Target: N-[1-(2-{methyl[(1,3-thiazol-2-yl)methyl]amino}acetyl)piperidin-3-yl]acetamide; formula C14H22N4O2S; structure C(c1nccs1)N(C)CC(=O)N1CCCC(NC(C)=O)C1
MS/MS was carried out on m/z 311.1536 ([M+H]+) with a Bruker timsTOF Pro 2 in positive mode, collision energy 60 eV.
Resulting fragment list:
strong (>30%): 96.0814 [C6H10N+] 98.0065 [C4H4NS+]
medium (5-30%): 84.0815 [C5H10N+] 126.0918 [C7H12NO+]
weak (<5%): 82.0658 [C5H8N+] 155.1181 [C8H15N2O+]
Collision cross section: 172.6
